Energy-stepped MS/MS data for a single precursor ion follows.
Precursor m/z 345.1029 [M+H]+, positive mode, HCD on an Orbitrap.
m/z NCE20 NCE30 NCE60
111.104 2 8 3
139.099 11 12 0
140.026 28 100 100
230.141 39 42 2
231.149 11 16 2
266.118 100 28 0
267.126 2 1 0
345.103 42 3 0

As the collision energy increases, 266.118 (C14H19ClN2O+) gives way to 140.026 (C7H7ClN+) as the dominant ion.
{"fragments": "266.118 C14H19ClN2O+, 231.149 C14H19N2O+, 230.141 C14H18N2O+, 140.026 C7H7ClN+, 139.099 C8H13NO+", "formula": "C15H21ClN2O3S", "smiles": "CC1CCN(C(=O)CN(c2ccccc2Cl)S(C)(=O)=O)CC1"}
